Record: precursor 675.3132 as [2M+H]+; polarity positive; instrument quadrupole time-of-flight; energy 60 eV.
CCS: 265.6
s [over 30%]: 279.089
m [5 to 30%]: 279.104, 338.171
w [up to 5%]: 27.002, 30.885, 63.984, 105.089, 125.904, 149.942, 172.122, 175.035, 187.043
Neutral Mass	337.1539
Formula	C18H19N5O2
Fragments	279.089 C15H11N4O2+
Smiles	Cc1ccc(NC(=O)c2cn3cccnc3n2)cc1C(=O)NC(C)C
